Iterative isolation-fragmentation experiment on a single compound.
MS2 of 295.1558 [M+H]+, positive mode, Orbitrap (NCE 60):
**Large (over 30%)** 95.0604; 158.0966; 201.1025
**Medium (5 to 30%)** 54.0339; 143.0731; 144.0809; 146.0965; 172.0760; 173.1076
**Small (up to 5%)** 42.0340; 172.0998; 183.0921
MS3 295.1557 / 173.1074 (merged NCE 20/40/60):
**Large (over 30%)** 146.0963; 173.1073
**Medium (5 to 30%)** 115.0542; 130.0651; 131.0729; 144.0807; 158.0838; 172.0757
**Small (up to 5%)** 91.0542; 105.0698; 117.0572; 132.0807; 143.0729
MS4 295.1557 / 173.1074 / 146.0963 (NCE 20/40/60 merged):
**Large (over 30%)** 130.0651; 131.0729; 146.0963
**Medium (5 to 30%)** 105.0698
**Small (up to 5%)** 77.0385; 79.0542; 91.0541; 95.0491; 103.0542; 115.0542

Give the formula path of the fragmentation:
C17H19N4O+, minus C6H6N2O gives C11H13N2+, minus CHN gives C10H12N+
Composition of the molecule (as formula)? C17H18N4O
Chemotaxonomic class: Indoles and derivatives / N-alkylindoles
Propose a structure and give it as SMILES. Cc1[nH]cnc1CN1CCc2c(c3ccccc3n2C)C1=O
Exam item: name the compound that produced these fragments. alosetron
